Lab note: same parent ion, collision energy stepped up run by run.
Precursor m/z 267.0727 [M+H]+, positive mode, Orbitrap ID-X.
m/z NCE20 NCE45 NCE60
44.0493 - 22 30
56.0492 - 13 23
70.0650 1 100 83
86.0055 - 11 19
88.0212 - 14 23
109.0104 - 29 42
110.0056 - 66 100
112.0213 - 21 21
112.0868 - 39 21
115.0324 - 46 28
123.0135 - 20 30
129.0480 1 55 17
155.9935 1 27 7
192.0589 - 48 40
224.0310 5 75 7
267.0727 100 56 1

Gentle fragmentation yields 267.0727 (C11H15N4S2+) as the main ion, while stronger fragmentation makes 110.0056 (C5H4NS+) the main ion.
Which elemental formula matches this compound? C11H14N4S2. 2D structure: c1csc(C2=NN=C(N3CCNCC3)SC2)c1. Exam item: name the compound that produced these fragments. ZERENEX ZXG007313.
